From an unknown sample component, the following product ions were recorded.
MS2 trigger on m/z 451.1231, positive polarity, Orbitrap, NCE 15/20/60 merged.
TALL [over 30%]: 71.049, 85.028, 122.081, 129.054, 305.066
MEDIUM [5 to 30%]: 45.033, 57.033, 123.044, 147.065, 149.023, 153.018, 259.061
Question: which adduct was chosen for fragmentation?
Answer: [M+H]+
Question: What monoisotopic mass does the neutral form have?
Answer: 450.1162
Question: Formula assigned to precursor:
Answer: C21H23O11+
Question: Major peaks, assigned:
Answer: 129.054 C6H9O3+; 85.028 C4H5O2+; 71.049 C4H7O+
Question: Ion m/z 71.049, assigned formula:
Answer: C4H7O+
Question: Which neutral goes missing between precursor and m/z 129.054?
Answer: C15H14O8
Question: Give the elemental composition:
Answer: C21H22O11
Question: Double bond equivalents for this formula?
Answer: 11
Question: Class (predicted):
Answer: Flavonoids / Flavonoid glycosides
Question: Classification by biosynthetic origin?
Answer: Shikimates and Phenylpropanoids / Flavonoids
Question: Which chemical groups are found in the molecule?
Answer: ketone, phenol, alcohol, glycoside, benzene ring
Question: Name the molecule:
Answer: Astilbin
Question: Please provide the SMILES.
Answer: CC1OC(OC2C(=O)c3c(O)cc(O)cc3OC2c2ccc(O)c(O)c2)C(O)C(O)C1O
Question: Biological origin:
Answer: Smilax glabra, Vitis vinifera and others
